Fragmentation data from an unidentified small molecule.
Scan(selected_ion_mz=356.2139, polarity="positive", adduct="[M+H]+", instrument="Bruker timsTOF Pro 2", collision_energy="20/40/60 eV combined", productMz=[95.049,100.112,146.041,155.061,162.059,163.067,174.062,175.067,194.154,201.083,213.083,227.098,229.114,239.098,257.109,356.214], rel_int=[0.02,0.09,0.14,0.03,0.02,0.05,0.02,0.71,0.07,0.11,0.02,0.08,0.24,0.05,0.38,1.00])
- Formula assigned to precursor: C21H27FN3O+
- Top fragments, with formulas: 257.109 C15H14FN2O+; 229.114 C14H14FN2+; 201.083 C12H10FN2+; 175.067 C10H8FN2+; 146.041 C9H5FN+
- Formula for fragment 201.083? C12H10FN2+
- Anyone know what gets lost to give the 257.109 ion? C6H13N
- Formula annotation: C21H26FN3O
- rdbe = 10
- Annotated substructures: amide, aniline nitrogen, benzene ring, pyridine, piperidine, aryl fluoride
- Molecule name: 7-fluoro-1-[4-(4-methylpiperidine-1-carbonyl)piperidin-1-yl]isoquinoline
- Report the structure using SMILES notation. CC1CCN(C(=O)C2CCN(c3nccc4ccc(F)cc34)CC2)CC1
